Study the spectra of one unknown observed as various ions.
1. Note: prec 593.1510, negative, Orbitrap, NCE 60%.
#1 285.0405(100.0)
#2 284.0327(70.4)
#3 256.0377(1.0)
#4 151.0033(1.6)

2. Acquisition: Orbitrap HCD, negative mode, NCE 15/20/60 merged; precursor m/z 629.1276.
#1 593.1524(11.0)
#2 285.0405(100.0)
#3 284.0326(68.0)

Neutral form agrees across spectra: 594.1583 from 593.1510 as [M-H]-; 594.1582 from 629.1276 as [M+Cl]-.
Formula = C27H30O15
Fragments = from the [M+Cl]- precursor, 593.1524 C27H29O15-; 285.0405 C15H9O6-; 284.0326 C15H8O6-
Name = Lonicerin
Smiles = c1(OC2OC(CO)C(O)C(O)C2OC2OC(C)C(O)C(O)C2O)cc(O)c2c(=O)cc(-c3ccc(O)c(O)c3)oc2c1
Reported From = Cynara cardunculus, Mentha x piperita and others
